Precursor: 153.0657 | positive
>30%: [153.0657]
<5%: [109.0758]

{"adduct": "[M+H]+", "neutral_mass": "152.0586", "candidate_formulas": "C7H8N2O2 (-1.0 ppm)", "formula": "C7H8N2O2", "precursor_ion": "C7H9N2O2+", "fragments": "109.0758 C6H9N2+", "neutral_losses": "CO2 (carbon dioxide) to 109.0758", "groups": "carboxylic acid, imidazole", "smiles": "O=C(O)c1cnc2n1CCC2", "instrument": "Orbitrap ID-X", "collision_energy": "20% (normalized)"}
